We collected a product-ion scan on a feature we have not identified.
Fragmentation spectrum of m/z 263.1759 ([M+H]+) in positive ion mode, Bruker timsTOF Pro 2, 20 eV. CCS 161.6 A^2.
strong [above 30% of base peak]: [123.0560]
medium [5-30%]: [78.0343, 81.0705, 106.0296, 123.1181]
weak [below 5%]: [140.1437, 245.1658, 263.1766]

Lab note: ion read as [M+H]+, so M = 263.1759 - 1.0073 = 262.1686 Da.
Formula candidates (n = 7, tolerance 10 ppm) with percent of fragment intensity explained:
C15H22N2O2 +1.9 ppm, 100%
C12H23FN2O3 -2.5 ppm, 14%
C13H27O3P -4.4 ppm, 11%
C10H23ClN6 +5.2 ppm, 95%
C8H19FN8O +7.8 ppm, 6%
Peak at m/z 245.1658: consistent with C15H21N2O+ from C15H22N2O2, impossible for C10H23ClN6.
Of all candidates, C15H22N2O2 explains the product ions best (+1.9 ppm, RDBE 6).
Given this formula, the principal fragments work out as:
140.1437 C9H18N+, loss of C6H5NO2
123.1181 C9H15+, loss of C6H8N2O2
123.0560 C6H7N2O+, loss of C9H16O
106.0296 C6H4NO+, loss of C9H19NO
81.0705 C6H9+, loss of C9H14N2O2
78.0343 C5H4N+, loss of C10H19NO2
Record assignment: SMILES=CC(CO)(NC(=O)c1ccccn1)C1CCCCC1; formula=C15H22N2O2
